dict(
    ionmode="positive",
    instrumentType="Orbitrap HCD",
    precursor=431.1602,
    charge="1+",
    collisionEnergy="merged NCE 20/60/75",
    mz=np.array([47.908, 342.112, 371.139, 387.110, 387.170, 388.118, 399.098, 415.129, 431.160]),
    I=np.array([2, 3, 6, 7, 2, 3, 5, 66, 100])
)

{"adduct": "[M+H]+", "neutral_mass": "430.1529", "formula": "C25H22N2O5", "fragments": "415.129 C24H19N2O5+; 387.110 C23H17NO5+; 371.139 C23H19N2O3+", "smiles": "O1C(=O)c2cc(C(=O)O)ccc2C12c1ccc(N(C)C)cc1Oc1cc(N(C)C)ccc12"}
